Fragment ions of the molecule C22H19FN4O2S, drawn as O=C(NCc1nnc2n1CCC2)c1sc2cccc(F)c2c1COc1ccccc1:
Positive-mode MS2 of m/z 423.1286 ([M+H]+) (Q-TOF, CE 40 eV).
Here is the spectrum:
- 122.072|100% <C6H8N3+>
- 220.023|46% <C11H7FNOS+>
- 329.088|30% <C16H14FN4OS+>
- 137.083|10% <C6H9N4+>
- 193.013|7%
- 300.061|6% <C15H11FN3OS+>
- 110.072|6% <C5H8N3+>
- 285.039|5% <C16H10FO2S+>
- 139.098|4%
- 257.044|4% <C15H10FOS+>
- 165.018|3% <C9H6FS+>
- 267.028|3% <C16H8FOS+>
CCS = 196.3
